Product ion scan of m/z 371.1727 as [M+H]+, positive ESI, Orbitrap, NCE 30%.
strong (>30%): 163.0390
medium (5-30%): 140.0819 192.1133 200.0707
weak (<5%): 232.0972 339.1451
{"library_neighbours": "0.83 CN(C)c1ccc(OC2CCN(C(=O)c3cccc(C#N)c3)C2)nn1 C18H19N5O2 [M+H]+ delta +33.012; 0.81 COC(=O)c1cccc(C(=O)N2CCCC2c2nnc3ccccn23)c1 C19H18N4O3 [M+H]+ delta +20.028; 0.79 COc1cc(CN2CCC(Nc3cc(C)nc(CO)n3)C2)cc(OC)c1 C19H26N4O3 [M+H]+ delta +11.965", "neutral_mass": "370.1641", "candidate_formulas": "C20H18N8 (-0.1 ppm), C12H19F5N8 (+0.4 ppm), C11H24ClFN8O3 (+2.8 ppm), C19H22N4O4 (+3.6 ppm), C19H23ClN6 (-5.0 ppm); 37 CHNOPSFCl formulas within 5 ppm", "formula": "C19H22N4O4", "smiles": "COC(=O)c1ccccc1C(=O)N1CCC(Oc2ccc(N(C)C)nn2)C1"}
